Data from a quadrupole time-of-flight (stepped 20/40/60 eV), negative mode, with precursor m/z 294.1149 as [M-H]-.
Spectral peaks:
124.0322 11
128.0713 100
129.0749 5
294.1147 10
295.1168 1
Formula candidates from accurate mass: C15H18FNO4 (+0.6 ppm), C16H14FN5 (-3.9 ppm), C12H18N5O2P (+8.0 ppm); 27 CHNOPSFCl formulas within 10 ppm
So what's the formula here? C15H18FNO4
Fragment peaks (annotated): 128.0713 C6H10NO2-
Deduced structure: COc1ccc(CC(=O)N2CCC(C)(C(=O)O)C2)cc1F
